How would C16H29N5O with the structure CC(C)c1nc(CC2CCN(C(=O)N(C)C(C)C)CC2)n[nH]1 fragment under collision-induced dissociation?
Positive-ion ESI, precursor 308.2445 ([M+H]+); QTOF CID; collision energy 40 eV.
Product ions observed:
192.150, Intensität 1.00 C11H18N3+
235.156, Intensität 0.88 C12H19N4O+
150.103, Intensität 0.19 C8H12N3+
138.103, Intensität 0.18 C7H12N3+
218.129, Intensität 0.13 C12H16N3O+
190.135, Intensität 0.12 C11H16N3+
125.095, Intensität 0.11
178.134, Intensität 0.10 C10H16N3+
124.088, Intensität 0.10 C6H10N3+
164.119, Intensität 0.08 C9H14N3+
177.126, Intensität 0.05
176.118, Intensität 0.05 C10H14N3+
